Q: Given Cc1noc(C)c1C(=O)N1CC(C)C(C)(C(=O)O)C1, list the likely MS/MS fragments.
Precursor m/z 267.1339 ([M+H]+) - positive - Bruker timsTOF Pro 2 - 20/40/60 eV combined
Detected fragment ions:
strong (>30%): 267.134 [C13H19N2O4+] 124.040 [C6H6NO2+] 82.029 [C4H4NO+]
medium (5-30%): 221.129 [C12H17N2O2+] 126.092 [C7H12NO+] 98.097 [C6H12N+]
weak (<5%): 144.103 [C7H14NO2+]
Collision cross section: 158.3
